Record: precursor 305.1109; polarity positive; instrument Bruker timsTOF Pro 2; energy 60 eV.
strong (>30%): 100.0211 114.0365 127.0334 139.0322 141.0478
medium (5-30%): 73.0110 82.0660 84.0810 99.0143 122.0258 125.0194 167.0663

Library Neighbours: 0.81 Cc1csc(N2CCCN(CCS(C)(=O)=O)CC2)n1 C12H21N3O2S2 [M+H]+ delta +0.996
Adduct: [M+H]+
Neutral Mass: 304.1028
Formula: C11H20N4O2S2
Fragments: 141.0478 C6H9N2S+, 139.0322 C6H7N2S+, 127.0334 C5H7N2S+
Groups: tertiary amine; sulfonamide; piperazine; thiazole
Smiles: Cc1csc(N2CCN(CCCS(N)(=O)=O)CC2)n1
